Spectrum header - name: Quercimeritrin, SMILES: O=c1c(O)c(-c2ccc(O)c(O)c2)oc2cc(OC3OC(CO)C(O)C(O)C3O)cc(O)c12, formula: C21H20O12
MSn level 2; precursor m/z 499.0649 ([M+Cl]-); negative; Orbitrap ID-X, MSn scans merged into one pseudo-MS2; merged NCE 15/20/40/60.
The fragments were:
Mz:63.0239 h:4; Mz:65.0032 h:5; Mz:83.0139 h:3; Mz:93.0345 h:3; Mz:107.0139 h:14
Mz:108.0217 h:3; Mz:109.0296 h:6; Mz:121.0294 h:11; Mz:149.0243 h:2; Mz:151.0035 h:51
Mz:164.0114 h:2; Mz:175.0033 h:5; Mz:178.9984 h:3; Mz:227.0347 h:2; Mz:255.0298 h:2
Mz:271.0245 h:3; Mz:273.0403 h:3; Mz:300.0274 h:23; Mz:301.0352 h:100; Mz:463.0877 h:28
